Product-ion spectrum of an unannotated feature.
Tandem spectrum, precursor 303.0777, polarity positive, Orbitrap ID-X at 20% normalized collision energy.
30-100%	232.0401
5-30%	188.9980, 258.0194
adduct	[M+H]+
neutral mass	302.0701
precursor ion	C12H17Cl2N4O+
fragments	258.0194 C10H10Cl2N3O+, 232.0401 C9H12Cl2N3+, 188.9980 C7H7Cl2N2+
neutral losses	C2H7N (dimethylamine or ethylamine) to 258.0194
formula	C12H16Cl2N4O
smiles	c1(Cl)cc(Cl)cnc1N1CCN(C(=O)NCC)CC1
